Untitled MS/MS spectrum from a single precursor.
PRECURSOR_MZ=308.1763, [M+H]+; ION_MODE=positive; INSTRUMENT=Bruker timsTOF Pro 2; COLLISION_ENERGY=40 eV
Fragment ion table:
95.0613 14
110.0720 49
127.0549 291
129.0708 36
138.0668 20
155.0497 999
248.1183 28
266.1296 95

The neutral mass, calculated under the [M+H]+ assumption, is 308.1763 - 1.0073 = 307.1690 Da.
Of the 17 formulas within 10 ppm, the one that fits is C19H21N3O (+1.8 ppm, RDBE 11).
Subformula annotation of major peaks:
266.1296 C16H16N3O+, loss of propene (C3H6)
155.0497 C11H7O+, loss of C8H15N3
129.0708 C10H9+, loss of C9H13N3O
127.0549 C10H7+, loss of C9H15N3O
110.0720 C5H8N3+, loss of C14H14O
Here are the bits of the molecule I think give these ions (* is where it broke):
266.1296 *n1nc(C)c(NC(=O)c2cccc3ccccc23)c1C
155.0497 *C(=O)c1cccc2ccccc12
129.0708 *c1cccc2ccccc12
127.0549 *c1cccc2ccccc12
This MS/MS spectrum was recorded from Cc1nn(C(C)C)c(C)c1NC(=O)c1cccc2ccccc12, which has the formula C19H21N3O.
